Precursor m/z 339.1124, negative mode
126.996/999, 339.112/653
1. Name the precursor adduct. [M-H]-
2. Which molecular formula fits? C16H21ClN2O4
3. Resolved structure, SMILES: CC(C)C1C(=O)NCCN1CCOc1ccc(C(=O)O)cc1Cl
4. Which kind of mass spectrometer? Bruker timsTOF Pro 2
5. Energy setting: stepped 20/40/60 eV
6. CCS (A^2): 190.4
